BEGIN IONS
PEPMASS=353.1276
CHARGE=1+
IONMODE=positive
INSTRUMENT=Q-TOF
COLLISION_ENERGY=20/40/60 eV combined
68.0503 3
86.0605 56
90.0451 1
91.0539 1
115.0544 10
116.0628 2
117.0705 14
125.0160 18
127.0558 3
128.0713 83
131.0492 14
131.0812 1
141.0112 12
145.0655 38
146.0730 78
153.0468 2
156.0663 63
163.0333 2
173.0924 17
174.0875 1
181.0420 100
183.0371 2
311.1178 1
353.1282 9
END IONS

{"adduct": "[M+H]+", "formula": "C17H21ClN2O4", "smiles": "CC(=O)N1CC(O)CC1C(=O)NC1CCCOc2c(Cl)cccc21"}
